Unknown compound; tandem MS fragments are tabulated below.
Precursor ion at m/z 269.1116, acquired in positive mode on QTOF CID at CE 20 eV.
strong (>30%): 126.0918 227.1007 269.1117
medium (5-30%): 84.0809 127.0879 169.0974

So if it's [M+H]+, the molecule itself is 269.1116 - 1.0073 = 268.1043 Da.
formula_candidates=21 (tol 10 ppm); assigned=C10H15F3N2O3; error=+3.2 ppm; rdbe=3
The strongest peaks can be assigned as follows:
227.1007 C8H14F3N2O2+, loss of ketene (C2H2O)
169.0974 C8H13N2O2+, loss of C2H3F3O
127.0879 C6H11N2O+, loss of C4H5F3O2
126.0918 C7H12NO+, loss of C3H4F3NO2
84.0809 C5H10N+, loss of C5H6F3NO3; tetrahydropyridinium (piperidine type)
On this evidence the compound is 2,2,2-trifluoroethyl N-(1-acetylpiperidin-4-yl)carbamate (C10H15F3N2O3), SMILES CC(=O)N1CCC(NC(=O)OCC(F)(F)F)CC1.
